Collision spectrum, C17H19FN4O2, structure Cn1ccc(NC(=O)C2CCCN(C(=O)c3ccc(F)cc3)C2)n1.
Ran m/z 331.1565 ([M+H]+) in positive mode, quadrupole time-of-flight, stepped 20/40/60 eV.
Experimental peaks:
331.157 16 C17H20FN4O2+
234.093 62 C13H13FNO2+
206.098 12 C12H13FNO+
202.079 3
191.130 3
123.025 100 C7H4FO+
98.072 2 C4H8N3+
95.030 25 C6H4F+
75.023 2 C6H3+
Ion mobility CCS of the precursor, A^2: 176.6
